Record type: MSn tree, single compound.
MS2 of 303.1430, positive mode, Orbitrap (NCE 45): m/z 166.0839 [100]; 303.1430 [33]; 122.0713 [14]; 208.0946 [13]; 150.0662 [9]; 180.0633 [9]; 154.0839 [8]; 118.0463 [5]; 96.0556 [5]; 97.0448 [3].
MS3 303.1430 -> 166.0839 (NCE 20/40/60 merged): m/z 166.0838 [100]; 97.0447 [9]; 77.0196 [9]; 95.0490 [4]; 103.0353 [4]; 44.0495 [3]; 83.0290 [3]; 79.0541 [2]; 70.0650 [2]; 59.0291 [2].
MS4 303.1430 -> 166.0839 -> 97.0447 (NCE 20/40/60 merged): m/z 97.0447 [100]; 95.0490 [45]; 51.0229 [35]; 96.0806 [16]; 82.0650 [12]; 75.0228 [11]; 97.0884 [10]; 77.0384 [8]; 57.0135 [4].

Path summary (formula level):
C13H18F3N4O+ -(C6H7N3O)-> C7H11F3N+ -(CH5F2N)-> C6H6F+
Question: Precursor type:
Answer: [M+H]+
Question: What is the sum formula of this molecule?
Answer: C13H17F3N4O
Question: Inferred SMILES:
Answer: O=C(C1CCc2nncn2C1)N1CCC(C(F)(F)F)CC1
